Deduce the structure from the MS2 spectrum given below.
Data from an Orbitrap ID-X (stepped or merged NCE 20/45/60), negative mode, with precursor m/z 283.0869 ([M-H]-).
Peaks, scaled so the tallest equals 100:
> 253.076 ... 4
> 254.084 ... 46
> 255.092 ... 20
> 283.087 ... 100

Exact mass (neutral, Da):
284.0950
Elemental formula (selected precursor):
C19H11N2O-
Fragment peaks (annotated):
255.092 C18H11N2-; 254.084 C18H10N2-; 253.076 C18H9N2-
What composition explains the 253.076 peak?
C18H9N2-
Losses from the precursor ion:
CO (carbon monoxide) to 255.092, CH2O (formaldehyde) to 253.076
Top-ranked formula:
C19H12N2O
Equivalents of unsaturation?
15
Compound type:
Organoheterocyclic compounds > Indoles and derivatives > Carbazoles
Present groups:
aldehyde, benzene ring, indole
Any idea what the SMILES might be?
c1cccc2[nH]c3c(C=O)c4c(cc3c12)[nH]c1ccccc14
Compound:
FICZ
